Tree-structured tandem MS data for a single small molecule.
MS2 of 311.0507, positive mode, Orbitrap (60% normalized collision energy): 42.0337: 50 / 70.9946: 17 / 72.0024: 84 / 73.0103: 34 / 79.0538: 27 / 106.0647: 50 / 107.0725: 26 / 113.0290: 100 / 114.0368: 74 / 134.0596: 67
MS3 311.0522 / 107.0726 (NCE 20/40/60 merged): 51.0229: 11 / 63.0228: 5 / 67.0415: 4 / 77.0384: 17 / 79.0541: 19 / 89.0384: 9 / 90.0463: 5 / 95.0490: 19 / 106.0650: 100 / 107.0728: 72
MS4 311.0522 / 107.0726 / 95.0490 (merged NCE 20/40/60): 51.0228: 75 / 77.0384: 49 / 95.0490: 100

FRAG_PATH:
C13H15N2O3S2+, minus C6H6NO3S2 gives C7H9N+
Anyone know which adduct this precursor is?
[M+H]+
Elemental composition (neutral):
C13H14N2O3S2
Enter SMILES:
Cc1nc(C)c(S(=O)(=O)Nc2ccc3c(c2)COC3)s1
